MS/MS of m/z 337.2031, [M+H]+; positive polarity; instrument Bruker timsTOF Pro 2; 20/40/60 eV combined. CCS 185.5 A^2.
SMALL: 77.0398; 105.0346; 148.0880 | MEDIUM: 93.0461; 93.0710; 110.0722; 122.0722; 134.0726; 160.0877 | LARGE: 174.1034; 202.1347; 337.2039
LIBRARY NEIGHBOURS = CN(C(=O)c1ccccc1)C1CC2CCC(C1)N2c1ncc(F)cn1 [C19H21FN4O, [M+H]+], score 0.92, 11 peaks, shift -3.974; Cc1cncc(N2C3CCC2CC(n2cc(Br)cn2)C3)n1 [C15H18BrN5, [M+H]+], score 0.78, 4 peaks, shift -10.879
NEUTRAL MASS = 336.1950
CANDIDATE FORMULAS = C17H25FN4O2 (-1.0 ppm), C20H24N4O (+2.4 ppm), C10H25FN10S (-3.0 ppm), C15H24F4N4 (+6.3 ppm); 25 CHNOPSFCl formulas within 10 ppm
FORMULA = C20H24N4O
DIAGNOSTIC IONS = 105.0346 = benzoyl, 77.0398 = phenyl
RDBE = 11
GROUPS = amide, benzene ring, piperidine, pyrrolidine, pyrimidine
SMILES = Cc1ccnc(N2C3CCC2CC(N(C)C(=O)c2ccccc2)C3)n1
